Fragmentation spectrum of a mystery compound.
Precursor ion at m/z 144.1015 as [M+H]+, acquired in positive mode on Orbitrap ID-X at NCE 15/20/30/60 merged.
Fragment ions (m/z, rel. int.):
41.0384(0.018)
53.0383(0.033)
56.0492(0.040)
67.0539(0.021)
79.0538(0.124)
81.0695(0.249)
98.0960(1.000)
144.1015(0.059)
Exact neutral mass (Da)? 143.0946. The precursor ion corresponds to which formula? C7H14NO2+. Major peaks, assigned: 98.0960 C6H12N+, 81.0695 C6H9+, 79.0538 C6H7+. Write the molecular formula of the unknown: C7H13NO2. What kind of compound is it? Carboxylic acids and derivatives. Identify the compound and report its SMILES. NC(C(=O)O)C1CCCC1. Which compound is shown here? Cyclopentylglycine.
